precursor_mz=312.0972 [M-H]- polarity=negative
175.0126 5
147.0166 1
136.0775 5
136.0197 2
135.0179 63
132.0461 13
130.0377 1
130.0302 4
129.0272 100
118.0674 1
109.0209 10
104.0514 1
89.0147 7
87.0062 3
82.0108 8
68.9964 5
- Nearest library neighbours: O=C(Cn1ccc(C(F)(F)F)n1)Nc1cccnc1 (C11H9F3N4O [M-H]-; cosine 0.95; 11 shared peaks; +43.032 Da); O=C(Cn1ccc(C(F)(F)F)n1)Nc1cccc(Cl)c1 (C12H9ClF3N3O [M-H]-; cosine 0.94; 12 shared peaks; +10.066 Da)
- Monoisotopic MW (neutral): 313.1038
- Which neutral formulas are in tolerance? C15H18F2NO2P (+0.5 ppm), C11H24ClN3OS2 (-1.5 ppm), C14H14F3N3O2 (+2.1 ppm); 47 CHNOPSFCl formulas within 10 ppm
- Identify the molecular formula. C14H14F3N3O2
- Parent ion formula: C14H13F3N3O2-
- What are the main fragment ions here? 135.0179 C4H2F3N2-, 129.0272 C5H3F2N2-, 109.0209 C5H2FN2-, 89.0147 C5HN2-, 68.9964 CF3-
- Functional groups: amide, alcohol, benzene ring, pyrazole, trifluoromethyl
- Canonical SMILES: O=C(Cn1ccc(C(F)(F)F)n1)Nc1ccc(CCO)cc1
- Instrument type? Bruker timsTOF Pro 2
- Which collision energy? 40 eV
- Collision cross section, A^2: 173.6
